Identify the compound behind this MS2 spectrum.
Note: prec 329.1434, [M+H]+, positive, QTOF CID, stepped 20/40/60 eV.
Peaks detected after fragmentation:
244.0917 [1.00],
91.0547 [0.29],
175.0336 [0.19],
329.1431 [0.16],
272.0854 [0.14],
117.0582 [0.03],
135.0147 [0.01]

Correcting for [M+H]+, the parent compound comes out at 329.1434 - 1.0073 = 328.1361 Da.
Formula: C17H20N4OS, +1.0 ppm, RDBE 10 (one of 48 candidates at 10 ppm).
Assigned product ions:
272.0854 C14H14N3OS+, loss of C3H7N
244.0917 C13H14N3S+, loss of C4H7NO
175.0336 C9H7N2S+, loss of C8H14N2O
91.0547 C7H7+, loss of C10H14N4OS; benzyl/tropylium
Suggested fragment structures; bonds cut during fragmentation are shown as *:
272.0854 *C(=O)C1CCCN1c1nnc(Cc2ccccc2)s1
244.0917 *C1CCCN1c1nnc(Cc2ccccc2)s1
175.0336 *c1nnc(Cc2ccccc2)s1
91.0547 *Cc1ccccc1
The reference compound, O=C(NC1CC1)C1CCCN1c1nnc(Cc2ccccc2)s1, has the formula C17H20N4OS.
